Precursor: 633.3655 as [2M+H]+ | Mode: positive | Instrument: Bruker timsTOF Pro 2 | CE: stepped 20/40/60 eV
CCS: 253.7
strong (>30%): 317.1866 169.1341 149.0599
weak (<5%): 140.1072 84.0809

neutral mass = 316.1787
formula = C18H24N2O3
precursor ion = C36H49N4O6+
fragments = 317.1866 C18H25N2O3+; 169.1341 C9H17N2O+; 149.0599 C9H9O2+
groups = amide, phenol, benzene ring, pyrrolidine
smiles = CCc1cc(C(=O)N2CCC(C(=O)N3CCCC3)C2)ccc1O
